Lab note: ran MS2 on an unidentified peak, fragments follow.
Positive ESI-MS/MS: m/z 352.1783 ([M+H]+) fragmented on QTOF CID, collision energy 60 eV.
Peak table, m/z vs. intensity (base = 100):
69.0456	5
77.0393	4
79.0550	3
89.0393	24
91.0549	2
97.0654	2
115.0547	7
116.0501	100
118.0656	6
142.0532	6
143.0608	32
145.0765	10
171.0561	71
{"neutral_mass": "351.1695", "precursor_ion": "C19H22N5O2+", "fragments": "171.0561 C10H7N2O+, 145.0765 C9H9N2+, 143.0608 C9H7N2+, 142.0532 C9H6N2+, 118.0656 C8H8N+, 116.0501 C8H6N+, 89.0393 C7H5+, 69.0456 C3H5N2+", "diagnostic_ions": "77.0393 = phenyl", "formula": "C19H21N5O2", "rdbe": "12", "groups": "amide, alcohol, benzene ring, imidazole, pyrazole", "smiles": "c1(-c2cn[nH]c2)ccc(C(=O)NC2CC(Cn3ccnc3)CC2O)cc1"}
